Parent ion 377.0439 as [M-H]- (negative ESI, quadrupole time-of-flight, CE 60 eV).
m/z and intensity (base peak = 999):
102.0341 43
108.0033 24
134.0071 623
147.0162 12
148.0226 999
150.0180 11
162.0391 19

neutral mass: 378.0508
precursor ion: C17H14FN2O3S2-
fragments: 148.0226 C8H6NS-, 134.0071 C7H4NS-, 102.0341 C7H4N-
formula: C17H15FN2O3S2
rdbe: 11
groups: amide, sulfone, benzene ring, thiazole, aryl fluoride
smiles: c1cc(F)ccc1CNC(=O)CS(=O)(=O)Cc1nc2ccccc2s1
